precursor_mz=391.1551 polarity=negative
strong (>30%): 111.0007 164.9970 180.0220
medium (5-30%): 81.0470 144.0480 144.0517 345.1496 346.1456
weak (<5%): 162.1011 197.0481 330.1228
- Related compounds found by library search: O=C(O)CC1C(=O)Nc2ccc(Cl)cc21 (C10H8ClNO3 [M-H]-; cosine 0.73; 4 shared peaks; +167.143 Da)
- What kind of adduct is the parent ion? [M+HCOO]-
- Neutral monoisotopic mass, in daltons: 346.1560
- Which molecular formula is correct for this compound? C18H23ClN4O
- Annotate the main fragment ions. 345.1496 C18H22ClN4O-, 197.0481 C9H10ClN2O-, 180.0220 C9H7ClNO-, 111.0007 C6H4Cl-, 81.0470 C4H5N2-
- Elucidated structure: CC(NC(=O)N1CCC(c2cncn2C)CC1)c1ccc(Cl)cc1
- Name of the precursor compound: N-[(1R)-1-(4-chlorophenyl)ethyl]-4-(1-methyl-1H-imidazol-5-yl)piperidine-1-carboxamide
- Instrument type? Bruker timsTOF Pro 2
- Which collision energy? 40 eV
- CCS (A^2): 194.0
